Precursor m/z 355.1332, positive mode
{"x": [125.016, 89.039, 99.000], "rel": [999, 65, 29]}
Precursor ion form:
[M+H]+
Write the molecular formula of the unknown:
C19H19ClN4O
In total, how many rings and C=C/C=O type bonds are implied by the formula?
12
Key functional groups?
amide, benzene ring, pyridine, pyrazole, aryl chloride
Structure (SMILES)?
Cc1nn(Cc2ccccc2Cl)c(C)c1C(=O)NCc1ccccn1
Instrument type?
Bruker timsTOF Pro 2
CE:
60 eV
CCS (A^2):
188.1
